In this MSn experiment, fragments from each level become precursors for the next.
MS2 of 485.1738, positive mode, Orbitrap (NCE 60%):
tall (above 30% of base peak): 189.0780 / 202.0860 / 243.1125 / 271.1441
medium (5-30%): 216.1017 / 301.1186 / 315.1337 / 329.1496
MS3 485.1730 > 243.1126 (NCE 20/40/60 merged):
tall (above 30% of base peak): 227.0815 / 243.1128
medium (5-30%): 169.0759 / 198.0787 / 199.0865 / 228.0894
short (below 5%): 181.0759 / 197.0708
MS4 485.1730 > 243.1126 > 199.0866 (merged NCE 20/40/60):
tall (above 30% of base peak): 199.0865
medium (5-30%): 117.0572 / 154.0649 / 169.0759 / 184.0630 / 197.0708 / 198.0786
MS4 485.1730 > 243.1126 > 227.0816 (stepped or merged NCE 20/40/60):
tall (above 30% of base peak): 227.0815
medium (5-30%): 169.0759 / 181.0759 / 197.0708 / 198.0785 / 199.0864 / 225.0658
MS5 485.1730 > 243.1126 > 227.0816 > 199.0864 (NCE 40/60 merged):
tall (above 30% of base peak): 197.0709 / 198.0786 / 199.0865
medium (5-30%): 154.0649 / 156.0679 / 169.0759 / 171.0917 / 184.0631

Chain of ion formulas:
C25H29N2O6S+ -(C11H14O4S)-> C14H15N2O2+ -(C2H4O)-> C12H11N2O+
C25H29N2O6S+ -(C11H14O4S)-> C14H15N2O2+ -(CH4)-> C13H11N2O2+ -(CO)-> C12H11N2O+
Ion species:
[M+H]+
Predicted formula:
C25H28N2O6S
Top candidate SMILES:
c12cc(OC)c(OC)cc1c(N1CCCC(C(=O)OCC)C1)c(S(=O)(=O)c1ccccc1)cn2
Best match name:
ethyl 1-[3-(benzenesulfonyl)-6,7-dimethoxyquinolin-4-yl]piperidine-3-carboxylate
